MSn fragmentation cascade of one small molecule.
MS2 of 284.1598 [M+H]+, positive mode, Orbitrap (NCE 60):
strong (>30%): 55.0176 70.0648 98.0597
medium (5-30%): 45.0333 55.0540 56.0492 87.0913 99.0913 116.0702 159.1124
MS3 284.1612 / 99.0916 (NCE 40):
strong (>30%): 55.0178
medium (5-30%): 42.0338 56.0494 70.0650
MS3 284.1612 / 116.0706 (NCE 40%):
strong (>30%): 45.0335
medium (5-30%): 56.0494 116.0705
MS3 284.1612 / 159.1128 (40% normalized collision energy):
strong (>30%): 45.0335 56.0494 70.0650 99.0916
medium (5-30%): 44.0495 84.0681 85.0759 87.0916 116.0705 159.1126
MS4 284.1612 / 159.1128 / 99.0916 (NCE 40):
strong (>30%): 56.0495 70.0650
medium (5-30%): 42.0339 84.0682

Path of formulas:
C13H22N3O4+, minus C8H11NO4 gives C5H11N2+
C13H22N3O4+, minus C8H12N2O2 gives C5H10NO2+
C13H22N3O4+, minus C6H7NO2 gives C7H15N2O2+, minus C2H4O2 gives C5H11N2+
1. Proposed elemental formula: C13H21N3O4
2. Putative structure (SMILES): COCC(=O)N1CCN(C(=O)C2CCCC(=O)N2)CC1
